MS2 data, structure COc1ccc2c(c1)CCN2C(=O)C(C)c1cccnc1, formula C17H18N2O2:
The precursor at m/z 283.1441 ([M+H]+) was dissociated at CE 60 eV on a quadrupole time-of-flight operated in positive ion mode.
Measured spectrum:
77.039 Th, 65 C6H5+
78.035 Th, 77 C5H4N+
79.043 Th, 115 C5H5N+
93.059 Th, 27 C6H7N+
106.066 Th, 1000 C7H8N+
134.061 Th, 165 C8H8NO+
Ion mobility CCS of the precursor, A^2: 175.0
